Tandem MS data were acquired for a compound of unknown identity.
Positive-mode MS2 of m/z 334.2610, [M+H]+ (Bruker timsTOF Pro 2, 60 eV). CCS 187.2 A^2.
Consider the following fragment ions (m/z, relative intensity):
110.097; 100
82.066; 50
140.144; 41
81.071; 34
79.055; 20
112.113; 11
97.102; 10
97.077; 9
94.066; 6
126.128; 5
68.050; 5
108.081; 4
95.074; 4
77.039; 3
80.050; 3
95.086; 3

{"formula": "C18H31N5O", "smiles": "CN(CC1CCCCC1)C(=O)CN1CCCC(n2ccnn2)CC1", "name": "N-(cyclohexylmethyl)-N-methyl-2-[4-(1H-1,2,3-triazol-1-yl)azepan-1-yl]acetamide"}
